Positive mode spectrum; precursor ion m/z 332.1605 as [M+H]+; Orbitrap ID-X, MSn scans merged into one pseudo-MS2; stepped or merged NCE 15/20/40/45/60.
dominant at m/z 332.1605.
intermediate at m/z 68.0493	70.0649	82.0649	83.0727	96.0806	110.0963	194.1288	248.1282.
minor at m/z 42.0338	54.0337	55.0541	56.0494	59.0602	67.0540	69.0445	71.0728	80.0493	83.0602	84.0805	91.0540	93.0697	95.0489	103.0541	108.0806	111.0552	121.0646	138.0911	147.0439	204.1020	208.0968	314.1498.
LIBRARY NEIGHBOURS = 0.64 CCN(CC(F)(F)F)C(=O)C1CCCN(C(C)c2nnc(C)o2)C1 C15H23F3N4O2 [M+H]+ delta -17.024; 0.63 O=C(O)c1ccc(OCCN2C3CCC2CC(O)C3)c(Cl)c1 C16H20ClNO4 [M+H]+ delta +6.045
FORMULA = C17H21N3O4
NAME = 3-{2-[3-(3-methyl-1,2,4-oxadiazol-5-yl)piperidin-1-yl]ethoxy}benzoic acid
SMILES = n1c(C)noc1C1CCCN(CCOc2cccc(C(=O)O)c2)C1
